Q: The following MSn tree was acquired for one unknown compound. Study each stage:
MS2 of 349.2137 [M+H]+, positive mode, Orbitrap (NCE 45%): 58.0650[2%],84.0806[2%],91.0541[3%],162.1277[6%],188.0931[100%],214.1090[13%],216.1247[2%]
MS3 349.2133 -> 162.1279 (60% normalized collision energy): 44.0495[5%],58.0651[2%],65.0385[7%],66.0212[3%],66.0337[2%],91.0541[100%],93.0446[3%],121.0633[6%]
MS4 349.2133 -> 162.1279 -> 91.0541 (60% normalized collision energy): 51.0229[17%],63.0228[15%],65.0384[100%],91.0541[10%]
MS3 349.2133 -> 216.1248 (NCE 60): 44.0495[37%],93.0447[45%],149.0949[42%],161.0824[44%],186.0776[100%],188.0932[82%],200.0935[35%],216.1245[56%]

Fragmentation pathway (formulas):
C20H25N6+ -(C9H9N5)-> C11H16N+ -(C4H9N)-> C7H7+
C20H25N6+ -(C9H11N)-> C11H14N5+
{"formula": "C20H24N6", "smiles": "c1ccc(CCCN2CCN(c3cc(-n4cccn4)ncn3)CC2)cc1"}
